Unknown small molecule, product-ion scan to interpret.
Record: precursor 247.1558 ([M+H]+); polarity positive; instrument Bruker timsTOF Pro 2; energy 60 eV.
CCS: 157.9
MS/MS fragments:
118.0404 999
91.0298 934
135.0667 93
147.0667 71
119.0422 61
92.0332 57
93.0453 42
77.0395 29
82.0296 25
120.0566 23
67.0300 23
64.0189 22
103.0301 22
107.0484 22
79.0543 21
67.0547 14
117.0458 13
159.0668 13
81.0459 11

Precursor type [M+H]+; M(neutral) = 247.1558 - 1.0073 = 246.1485 Da.
Of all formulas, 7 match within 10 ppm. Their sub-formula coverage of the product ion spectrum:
C13H18N4O +1.9 ppm, 95%
C10H19FN4O2 -2.8 ppm, 50%
C11H23N2O2P -4.8 ppm, 53%
Of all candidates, C13H18N4O explains the product ions best (+1.9 ppm, RDBE 7).
The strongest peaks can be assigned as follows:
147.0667 C7H7N4+, loss of C6H12O
135.0667 C6H7N4+, loss of C7H12O
118.0404 C6H4N3+, loss of C7H15NO
93.0453 C5H5N2+, loss of C8H14N2O
91.0298 C5H3N2+, loss of C8H16N2O
Fragment-to-structure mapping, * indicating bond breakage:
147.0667 *C(*)Nc1ccc(C#N)c(N)n1
135.0667 *Nc1ccc(C#N)c(N)n1
118.0404 *c1ccc(C#N)c(N)n1
93.0453 *c1ccc(*)c(N)n1
Pretty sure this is CC(CC1CCOC1)Nc1ccc(C#N)c(N)n1 - formula checks out as C13H18N4O.
